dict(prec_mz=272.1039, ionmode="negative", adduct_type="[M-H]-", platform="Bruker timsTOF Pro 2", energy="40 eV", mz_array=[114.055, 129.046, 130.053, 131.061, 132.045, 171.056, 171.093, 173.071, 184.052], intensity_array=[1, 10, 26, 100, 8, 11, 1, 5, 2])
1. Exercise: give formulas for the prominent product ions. 173.071 C10H9N2O-; 171.056 C10H7N2O-; 131.061 C8H7N2-; 129.046 C8H5N2-
2. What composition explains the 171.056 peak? C10H7N2O-
3. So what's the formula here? C14H15N3O3
4. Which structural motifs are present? carboxylic acid; amide; pyridine; pyrazole
5. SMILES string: Cc1ccn2ncc(C(=O)N(CC(=O)O)C3CC3)c2c1
